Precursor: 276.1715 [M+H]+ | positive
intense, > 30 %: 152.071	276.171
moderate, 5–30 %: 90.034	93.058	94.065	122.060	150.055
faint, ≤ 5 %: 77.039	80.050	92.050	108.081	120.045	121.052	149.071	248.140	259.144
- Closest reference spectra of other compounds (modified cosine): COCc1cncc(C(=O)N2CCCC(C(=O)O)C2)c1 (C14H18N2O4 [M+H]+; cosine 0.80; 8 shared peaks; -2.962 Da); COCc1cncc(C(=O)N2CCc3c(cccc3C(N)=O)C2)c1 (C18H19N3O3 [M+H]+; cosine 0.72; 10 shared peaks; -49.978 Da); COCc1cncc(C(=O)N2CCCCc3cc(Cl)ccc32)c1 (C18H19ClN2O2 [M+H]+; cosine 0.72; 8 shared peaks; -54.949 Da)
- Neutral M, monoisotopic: 275.1634
- Formulas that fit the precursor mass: C13H26NO3P (-2.9 ppm), C15H21N3O2 (+3.1 ppm), C14H26ClNO2 (-3.6 ppm), C10H22ClN7 (+6.2 ppm), C8H18FN9O (+8.7 ppm); 9 CHNOPSFCl formulas within 10 ppm
- Determine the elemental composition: C15H21N3O2
- What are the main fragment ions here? 152.071 C8H10NO2+, 150.055 C8H8NO2+, 122.060 C7H8NO+, 94.065 C6H8N+, 93.058 C6H7N+
- For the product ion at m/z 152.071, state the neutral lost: C7H12N2
- Best-matching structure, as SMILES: COCc1cncc(C(=O)N2CC(N)C3(CCC3)C2)c1
- Instrument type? Bruker timsTOF Pro 2
- Collision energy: stepped 20/40/60 eV
- Collision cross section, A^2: 173.2
